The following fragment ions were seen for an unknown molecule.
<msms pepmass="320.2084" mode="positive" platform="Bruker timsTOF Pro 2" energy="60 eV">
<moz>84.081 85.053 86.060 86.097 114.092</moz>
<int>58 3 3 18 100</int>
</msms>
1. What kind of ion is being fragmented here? [M+H]+
2. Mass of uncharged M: 319.2008
3. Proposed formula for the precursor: C16H26N5O2+
4. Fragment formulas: 114.092 C6H12NO+; 86.097 C5H12N+; 84.081 C5H10N+
5. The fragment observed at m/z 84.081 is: C5H10N+
6. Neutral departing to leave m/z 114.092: C10H14N4O
7. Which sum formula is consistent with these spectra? C16H25N5O2
8. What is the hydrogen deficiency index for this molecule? 7
9. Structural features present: amide; tertiary amine; aniline nitrogen; piperazine; morpholine
10. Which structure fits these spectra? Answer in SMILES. CCN1CCOCC1C(=O)N1CCN(c2nccnc2C)CC1
